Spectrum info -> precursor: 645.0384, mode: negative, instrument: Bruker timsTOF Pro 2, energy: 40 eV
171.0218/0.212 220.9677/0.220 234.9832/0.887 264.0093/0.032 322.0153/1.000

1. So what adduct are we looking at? [2M-H]-
2. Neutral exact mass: 323.0230
3. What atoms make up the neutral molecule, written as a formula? C11H14ClNO6S
4. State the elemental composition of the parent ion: C22H27Cl2N2O12S2-
5. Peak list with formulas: 322.0153 C11H13ClNO6S-, 264.0093 C9H11ClNO4S-, 171.0218 C8H8ClO2-
6. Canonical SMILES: COc1cc(OC)c(S(=O)(=O)N(C)CC(=O)O)cc1Cl
7. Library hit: 2-(N-methyl-5-chloro-2,4-dimethoxybenzenesulfonamido)acetic acid
